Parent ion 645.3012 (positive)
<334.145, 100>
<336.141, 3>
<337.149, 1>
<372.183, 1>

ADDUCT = [2M+Na]+
NEUTRAL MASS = 311.1555
FORMULA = C16H25NO3S
FRAGMENTS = 334.145 C16H25NNaO3S+
INSTRUMENT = Bruker timsTOF Pro 2
COLLISION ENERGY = 20 eV
CCS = 252.5
